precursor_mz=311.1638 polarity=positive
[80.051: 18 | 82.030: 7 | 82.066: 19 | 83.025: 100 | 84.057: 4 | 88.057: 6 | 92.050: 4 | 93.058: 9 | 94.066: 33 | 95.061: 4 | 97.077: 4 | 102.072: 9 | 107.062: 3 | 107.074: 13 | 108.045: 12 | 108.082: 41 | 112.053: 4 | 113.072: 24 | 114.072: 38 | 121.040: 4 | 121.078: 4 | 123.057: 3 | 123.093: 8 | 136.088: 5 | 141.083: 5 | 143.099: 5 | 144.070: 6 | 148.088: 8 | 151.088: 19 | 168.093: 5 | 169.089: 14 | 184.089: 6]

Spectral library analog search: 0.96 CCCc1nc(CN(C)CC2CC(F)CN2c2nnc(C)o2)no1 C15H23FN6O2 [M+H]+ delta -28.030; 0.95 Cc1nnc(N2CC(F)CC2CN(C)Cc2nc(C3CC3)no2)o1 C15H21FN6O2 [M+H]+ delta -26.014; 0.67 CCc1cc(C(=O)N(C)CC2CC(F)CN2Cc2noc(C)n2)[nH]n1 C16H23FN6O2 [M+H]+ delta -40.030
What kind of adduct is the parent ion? [M+H]+
Q: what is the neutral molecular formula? C13H19FN6O2
Formula, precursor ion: C13H20FN6O2+
Major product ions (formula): 169.089 C7H10FN4+; 114.072 C6H9FN+; 82.066 C5H8N+
Which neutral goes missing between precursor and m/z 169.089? C6H10N2O2
Proposed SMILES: C1(CN(C)Cc2nc(C)no2)CC(F)CN1c1nnc(C)o1
MS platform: Bruker timsTOF Pro 2
Which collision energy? 60 eV
